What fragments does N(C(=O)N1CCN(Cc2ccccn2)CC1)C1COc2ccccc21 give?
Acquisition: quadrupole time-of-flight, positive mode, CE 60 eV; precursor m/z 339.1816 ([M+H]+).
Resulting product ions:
70.0664 = 5.5% | 80.0503 = 6.3% | 83.0613 = 3.6% | 84.0687 = 8.6% | 85.0772 = 4.4% | 91.0548 = 100.0% | 92.0513 = 34.7% | 94.0652 = 3.8% | 99.0924 = 48.9% | 106.0655 = 6.2% | 107.0737 = 2.1% | 118.0658 = 6.1% | 119.0498 = 22.9% | 119.0610 = 2.9% | 121.0764 = 3.1% | 133.0765 = 4.2% | 134.0844 = 6.1% | 135.0922 = 33.2% | 176.1186 = 2.3% | 178.1347 = 15.3%
